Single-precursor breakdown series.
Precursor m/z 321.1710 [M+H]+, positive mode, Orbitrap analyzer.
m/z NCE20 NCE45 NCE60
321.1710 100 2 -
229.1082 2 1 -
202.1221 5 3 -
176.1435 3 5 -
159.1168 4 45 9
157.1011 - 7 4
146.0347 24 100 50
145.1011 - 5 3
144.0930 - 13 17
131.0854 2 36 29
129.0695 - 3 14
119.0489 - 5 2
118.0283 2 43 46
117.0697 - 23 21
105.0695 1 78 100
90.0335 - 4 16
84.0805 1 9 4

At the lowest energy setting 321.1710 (C19H21N4O+) is the base peak; at the highest, 105.0695 (C8H9+) is.
Fragments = 159.1168 C12H15+, 146.0347 C7H4N3O+, 144.0930 C11H12+, 131.0854 C10H11+, 129.0695 C10H9+, 117.0697 C9H9+, 105.0695 C8H9+, 90.0335 C6H4N+
Formula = C19H20N4O
Smiles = C1(c2ccccc2C)CCN(C(=O)c2ccc3n[nH]nc3c2)CC1
